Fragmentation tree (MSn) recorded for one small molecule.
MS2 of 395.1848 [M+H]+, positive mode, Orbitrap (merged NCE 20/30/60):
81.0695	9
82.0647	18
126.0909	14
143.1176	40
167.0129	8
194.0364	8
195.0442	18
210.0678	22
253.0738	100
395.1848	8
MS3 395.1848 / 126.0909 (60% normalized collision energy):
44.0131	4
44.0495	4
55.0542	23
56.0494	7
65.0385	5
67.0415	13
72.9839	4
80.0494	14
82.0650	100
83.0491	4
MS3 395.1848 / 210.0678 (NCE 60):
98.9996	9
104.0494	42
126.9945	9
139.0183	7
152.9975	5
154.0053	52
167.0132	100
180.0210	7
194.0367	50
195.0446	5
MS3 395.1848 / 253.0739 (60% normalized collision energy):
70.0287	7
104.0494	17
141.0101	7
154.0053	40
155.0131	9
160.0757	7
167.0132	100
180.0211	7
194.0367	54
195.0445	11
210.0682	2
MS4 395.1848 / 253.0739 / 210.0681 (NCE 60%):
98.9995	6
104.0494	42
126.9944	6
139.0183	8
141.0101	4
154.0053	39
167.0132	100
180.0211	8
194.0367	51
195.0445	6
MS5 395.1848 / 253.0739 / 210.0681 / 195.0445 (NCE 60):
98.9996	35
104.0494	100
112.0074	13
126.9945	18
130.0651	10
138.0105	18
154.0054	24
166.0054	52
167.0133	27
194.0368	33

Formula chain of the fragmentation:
C19H28ClN4O3+, minus C12H16ClN3O2 gives C7H12NO+
C19H28ClN4O3+, minus C8H15N3O2 gives C11H13ClNO+
C19H28ClN4O3+, minus C7H14N2O gives C12H14ClN2O2+, minus CHNO gives C11H13ClNO+, minus CH3 gives C10H10ClNO+
Chemical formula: C19H27ClN4O3. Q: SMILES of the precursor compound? COc1ccc(Cl)cc1N1CCC(NC(=O)N2CCC(CC(N)=O)CC2)C1.
